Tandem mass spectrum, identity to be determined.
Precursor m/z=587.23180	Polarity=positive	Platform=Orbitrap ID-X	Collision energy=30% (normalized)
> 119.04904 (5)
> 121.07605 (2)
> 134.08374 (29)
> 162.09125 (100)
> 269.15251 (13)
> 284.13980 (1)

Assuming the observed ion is [M+H]+, M is 587.23180 - 1.0073 = 586.2245 Da.
Formula: C32H34N4O5S, -0.8 ppm, RDBE 18 (one of 323 candidates at 5 ppm).
Top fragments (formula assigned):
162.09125 C10H12NO+, loss of C22H23N3O4S
134.08374 C8H10N2+, loss of C24H25N2O5S
119.04904 C8H7O+, loss of C24H28N4O4S
Verdict: Orexin 2 Receptor Agonist, formula C32H34N4O5S, SMILES COc1ccc(-c2cccc(C(=O)N(C)C)c2)cc1S(=O)(=O)Nc1cccc(NCCNC(=O)c2cccc(C)c2)c1.
Positional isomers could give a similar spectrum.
